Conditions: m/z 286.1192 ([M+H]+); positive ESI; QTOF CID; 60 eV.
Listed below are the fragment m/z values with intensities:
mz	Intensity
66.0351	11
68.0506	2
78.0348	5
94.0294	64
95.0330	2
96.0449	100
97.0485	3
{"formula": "C15H15N3O3", "smiles": "O=C(c1cccc(=O)[nH]1)N1CCC(Oc2ccncc2)C1"}
